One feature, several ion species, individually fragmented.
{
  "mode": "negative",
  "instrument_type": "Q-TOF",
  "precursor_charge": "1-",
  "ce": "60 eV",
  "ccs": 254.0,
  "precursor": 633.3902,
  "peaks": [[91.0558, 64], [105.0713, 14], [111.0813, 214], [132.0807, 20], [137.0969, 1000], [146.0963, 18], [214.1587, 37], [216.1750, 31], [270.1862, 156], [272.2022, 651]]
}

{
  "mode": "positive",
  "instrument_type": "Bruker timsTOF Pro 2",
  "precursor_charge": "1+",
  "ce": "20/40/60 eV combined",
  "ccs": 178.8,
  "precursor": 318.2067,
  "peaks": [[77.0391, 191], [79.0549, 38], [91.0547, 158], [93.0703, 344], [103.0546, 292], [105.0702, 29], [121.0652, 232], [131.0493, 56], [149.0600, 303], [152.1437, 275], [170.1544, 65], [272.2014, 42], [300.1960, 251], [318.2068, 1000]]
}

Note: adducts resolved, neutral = 317.1987 from 633.3902 as [2M-H]-; 317.1994 from 318.2067 as [M+H]+.
{"formula": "C19H27NO3", "fragments": "from the [M+H]+ precursor, 300.1960 C19H26NO2+; 152.1437 C10H18N+; 149.0600 C9H9O2+; 103.0546 C8H7+; 93.0703 C7H9+", "smiles": "C1CCC(C2CN(C(C(=O)O)c3ccccc3C)CCC2O)C1"}
